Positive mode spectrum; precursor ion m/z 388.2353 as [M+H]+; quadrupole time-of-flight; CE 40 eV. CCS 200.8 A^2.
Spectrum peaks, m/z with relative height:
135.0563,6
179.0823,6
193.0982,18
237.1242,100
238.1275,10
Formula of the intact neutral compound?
C20H29N5O3
Suggested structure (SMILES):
COCCn1nc(C(=O)N2CCC(c3cn[nH]c3)CC2)c2c1C(C)OC(C)C2
